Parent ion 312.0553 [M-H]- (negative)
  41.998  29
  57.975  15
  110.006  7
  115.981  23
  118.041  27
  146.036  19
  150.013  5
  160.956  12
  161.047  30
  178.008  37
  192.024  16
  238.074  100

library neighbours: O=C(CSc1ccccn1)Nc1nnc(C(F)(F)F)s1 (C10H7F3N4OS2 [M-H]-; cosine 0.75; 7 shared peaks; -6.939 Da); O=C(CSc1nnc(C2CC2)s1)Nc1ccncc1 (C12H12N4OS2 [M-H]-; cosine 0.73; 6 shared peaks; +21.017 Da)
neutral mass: 313.0633
candidate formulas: C10H17Cl2F4NO (+0.8 ppm), C7H14F3NO9 (+1.6 ppm), C14H11N5O2S (-2.5 ppm); 31 CHNOPSFCl formulas within 5 ppm
formula: C14H11N5O2S
diagnostic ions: 41.998 = cyanate
rdbe: 12
smiles: O=C(CSc1nnc(-c2cccnc2)o1)Nc1ccccn1
instrument: Orbitrap ID-X
collision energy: NCE 30
